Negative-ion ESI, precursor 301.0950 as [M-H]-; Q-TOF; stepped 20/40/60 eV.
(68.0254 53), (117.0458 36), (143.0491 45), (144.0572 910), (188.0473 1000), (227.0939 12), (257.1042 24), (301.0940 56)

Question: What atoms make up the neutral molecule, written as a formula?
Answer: C14H14N4O4
Question: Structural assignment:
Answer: O=C(c1ccc(-n2cncn2)cc1)N1CCOCC1C(=O)O
